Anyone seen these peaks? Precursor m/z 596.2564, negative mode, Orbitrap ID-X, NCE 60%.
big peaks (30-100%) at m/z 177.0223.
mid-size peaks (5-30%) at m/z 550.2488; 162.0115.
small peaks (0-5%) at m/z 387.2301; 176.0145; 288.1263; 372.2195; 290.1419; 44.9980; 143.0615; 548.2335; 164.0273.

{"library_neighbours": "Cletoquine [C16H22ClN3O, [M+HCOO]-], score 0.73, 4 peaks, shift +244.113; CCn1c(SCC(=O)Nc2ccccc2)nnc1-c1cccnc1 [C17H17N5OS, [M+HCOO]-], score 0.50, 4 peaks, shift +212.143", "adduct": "[M+HCOO]-", "neutral_mass": "551.2583", "formula": "C31H39Cl2N5", "fragments": "550.2488 C31H38Cl2N5-, 177.0223 C9H6ClN2-, 162.0115 C9H5ClN-", "neutral_losses": "CH2O2 (formic acid from the adduct) to 550.2488", "smiles": "C(CCCN(C)CCCCCCNc1ccnc2cc(Cl)ccc12)CCNc1ccnc2cc(Cl)ccc12"}
